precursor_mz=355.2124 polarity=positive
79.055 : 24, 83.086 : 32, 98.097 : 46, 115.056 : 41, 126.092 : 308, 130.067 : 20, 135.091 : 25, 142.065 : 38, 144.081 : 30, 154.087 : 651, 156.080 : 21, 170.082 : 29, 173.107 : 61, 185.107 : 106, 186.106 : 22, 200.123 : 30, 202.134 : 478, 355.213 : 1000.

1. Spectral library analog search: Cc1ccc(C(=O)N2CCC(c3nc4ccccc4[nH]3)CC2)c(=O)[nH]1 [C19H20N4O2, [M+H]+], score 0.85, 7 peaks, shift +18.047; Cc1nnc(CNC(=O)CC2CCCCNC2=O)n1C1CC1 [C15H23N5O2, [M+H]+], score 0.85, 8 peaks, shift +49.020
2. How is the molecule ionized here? [M+H]+
3. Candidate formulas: C20H26N4O2 (-1.3 ppm), C11H28FN8O2P (-1.6 ppm), C18H31N2O3P (-5.9 ppm), C23H30OS (+9.6 ppm); 37 CHNOPSFCl formulas within 10 ppm
4. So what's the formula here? C20H26N4O2
5. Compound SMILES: CN(C)c1cc(CNC(=O)CC2CCCCNC2=O)c2ccccc2n1
6. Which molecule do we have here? N-{[2-(dimethylamino)quinolin-4-yl]methyl}-2-(2-oxoazepan-3-yl)acetamide
7. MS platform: Bruker timsTOF Pro 2
8. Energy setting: 20/40/60 eV combined
9. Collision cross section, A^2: 187.9
